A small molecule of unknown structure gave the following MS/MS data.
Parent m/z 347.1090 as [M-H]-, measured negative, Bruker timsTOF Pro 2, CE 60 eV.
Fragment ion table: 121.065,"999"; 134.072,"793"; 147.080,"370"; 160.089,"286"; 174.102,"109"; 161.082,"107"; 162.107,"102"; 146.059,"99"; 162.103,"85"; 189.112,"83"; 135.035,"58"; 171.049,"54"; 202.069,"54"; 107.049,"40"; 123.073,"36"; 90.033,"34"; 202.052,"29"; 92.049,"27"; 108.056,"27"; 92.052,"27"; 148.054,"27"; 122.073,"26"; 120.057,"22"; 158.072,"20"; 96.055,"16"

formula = C17H18ClFN4O
groups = amide; benzene ring; piperidine; aryl fluoride; aryl chloride
smiles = O=C(c1cc(F)cc(Cl)c1)N1CCCC(c2n[nH]c(C3CC3)n2)C1
